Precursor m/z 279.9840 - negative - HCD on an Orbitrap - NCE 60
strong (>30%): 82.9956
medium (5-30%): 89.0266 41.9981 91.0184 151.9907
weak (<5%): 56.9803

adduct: [M-H]-
formula: C12H8ClNO3S
smiles: O=C(Nc1cc(C(=O)O)ccc1Cl)c1cccs1
name: 4-chloro-3-(thiophene-2-amido)benzoic acid
